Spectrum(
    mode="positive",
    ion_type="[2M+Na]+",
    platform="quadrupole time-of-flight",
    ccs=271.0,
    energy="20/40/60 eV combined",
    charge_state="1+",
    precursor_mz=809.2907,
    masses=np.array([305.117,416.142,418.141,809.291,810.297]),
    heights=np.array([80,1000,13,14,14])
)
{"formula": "C19H24FN3O3S"}
